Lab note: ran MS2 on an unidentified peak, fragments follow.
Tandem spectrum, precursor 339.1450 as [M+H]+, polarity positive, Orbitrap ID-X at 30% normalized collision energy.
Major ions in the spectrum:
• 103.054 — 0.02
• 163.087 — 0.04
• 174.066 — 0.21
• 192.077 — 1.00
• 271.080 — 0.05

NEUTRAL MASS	338.1379
PRECURSOR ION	C18H19N4O3+
FRAGMENTS	174.066 C9H8N3O+
FORMULA	C18H18N4O3
RDBE	12
GROUPS	carboxylic acid; amide; benzene ring; pyrazole; pyrimidine
SMILES	Cc1cc(C)n2ncc(C(=O)NCC(C(=O)O)c3ccccc3)c2n1
